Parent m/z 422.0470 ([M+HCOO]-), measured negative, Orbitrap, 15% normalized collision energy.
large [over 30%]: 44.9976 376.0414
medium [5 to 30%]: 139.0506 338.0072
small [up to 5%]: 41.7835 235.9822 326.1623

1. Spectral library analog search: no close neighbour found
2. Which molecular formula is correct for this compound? C15H16BrN5O2
3. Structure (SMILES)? CN1CCC(NC(=O)Nc2cnn(-c3ccccc3Br)c2)C1=O
